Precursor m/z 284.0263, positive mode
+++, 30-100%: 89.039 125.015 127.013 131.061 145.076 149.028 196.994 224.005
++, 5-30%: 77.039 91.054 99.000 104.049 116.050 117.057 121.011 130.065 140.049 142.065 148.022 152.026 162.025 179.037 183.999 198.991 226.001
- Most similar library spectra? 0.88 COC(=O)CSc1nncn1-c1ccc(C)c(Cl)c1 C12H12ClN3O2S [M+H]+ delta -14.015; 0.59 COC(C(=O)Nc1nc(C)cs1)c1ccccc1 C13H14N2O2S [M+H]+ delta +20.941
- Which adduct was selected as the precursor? [M+H]+
- Monoisotopic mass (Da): 283.0182
- Formulas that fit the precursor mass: C7H13Cl2F2NO4 (+0.2 ppm), C11H10ClN3O2S (+2.8 ppm), C12H8F2NO3P (-6.9 ppm); 48 CHNOPSFCl formulas within 10 ppm
- What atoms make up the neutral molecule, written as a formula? C11H10ClN3O2S
- Calculated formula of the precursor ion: C11H11ClN3O2S+
- What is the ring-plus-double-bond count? 8
- Structure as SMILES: Cc1ccc(-n2cnnc2SCC(=O)O)cc1Cl
- Known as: 2-{[4-(3-chloro-4-methylphenyl)-4H-1,2,4-triazol-3-yl]sulfanyl}acetic acid
- Instrument: Bruker timsTOF Pro 2
- CE: 60 eV
- CCS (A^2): 161.2
